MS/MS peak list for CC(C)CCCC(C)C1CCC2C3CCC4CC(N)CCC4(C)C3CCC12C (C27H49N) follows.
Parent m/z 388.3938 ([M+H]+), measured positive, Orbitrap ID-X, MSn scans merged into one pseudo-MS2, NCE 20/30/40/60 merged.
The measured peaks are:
{81.0697, 100} | {95.0854, 94} | {388.3953, 90} | {109.1010, 59} | {67.0541, 48} | {55.0542, 44} | {83.0853, 43} | {69.0696, 43} | {149.1325, 43} | {135.1168, 42} | {107.0854, 39} | {121.1011, 33}
